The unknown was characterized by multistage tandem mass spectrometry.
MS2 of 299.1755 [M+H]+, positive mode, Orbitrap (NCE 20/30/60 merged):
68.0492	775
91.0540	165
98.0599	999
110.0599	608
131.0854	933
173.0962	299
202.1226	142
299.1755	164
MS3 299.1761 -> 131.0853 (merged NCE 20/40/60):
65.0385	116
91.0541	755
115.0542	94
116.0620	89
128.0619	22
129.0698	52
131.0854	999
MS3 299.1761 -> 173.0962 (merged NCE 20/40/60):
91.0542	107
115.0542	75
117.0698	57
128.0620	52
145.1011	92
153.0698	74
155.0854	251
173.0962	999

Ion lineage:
C18H23N2O2+ -(C8H12N2O2)-> C10H11+
C18H23N2O2+ -(C6H10N2O)-> C12H13O+
Question: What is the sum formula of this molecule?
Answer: C18H22N2O2
Question: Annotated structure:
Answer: Cc1noc(C)c1CNC(=O)CC1CCCc2ccccc21
